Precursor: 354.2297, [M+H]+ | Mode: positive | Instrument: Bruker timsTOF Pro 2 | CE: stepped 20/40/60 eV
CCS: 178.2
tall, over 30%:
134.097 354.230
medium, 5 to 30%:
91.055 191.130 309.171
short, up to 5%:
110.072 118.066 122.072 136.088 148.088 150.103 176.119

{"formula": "C20H27N5O", "smiles": "Cc1ccc(N2CCCN(C(=O)C(c3ccccc3)N(C)C)CC2)nn1", "name": "2-(dimethylamino)-1-[4-(6-methylpyridazin-3-yl)-1,4-diazepan-1-yl]-2-phenylethan-1-one"}
